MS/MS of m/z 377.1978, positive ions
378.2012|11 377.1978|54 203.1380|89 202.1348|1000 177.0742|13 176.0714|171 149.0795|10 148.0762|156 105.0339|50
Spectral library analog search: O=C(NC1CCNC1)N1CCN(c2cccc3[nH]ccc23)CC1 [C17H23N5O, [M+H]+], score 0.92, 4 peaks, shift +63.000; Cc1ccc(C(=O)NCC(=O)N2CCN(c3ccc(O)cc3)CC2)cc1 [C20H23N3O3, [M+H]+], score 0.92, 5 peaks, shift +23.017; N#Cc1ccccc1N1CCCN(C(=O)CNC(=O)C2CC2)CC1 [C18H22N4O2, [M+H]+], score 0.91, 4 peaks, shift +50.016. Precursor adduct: [M+H]+. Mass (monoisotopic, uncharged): 376.1899. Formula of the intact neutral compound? C22H24N4O2. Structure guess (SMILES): CC(NC(=O)c1ccccc1)C(=O)N1CCN(Cc2ccc(C#N)cc2)CC1. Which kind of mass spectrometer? Bruker timsTOF Pro 2. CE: 20 eV. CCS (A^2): 191.7.
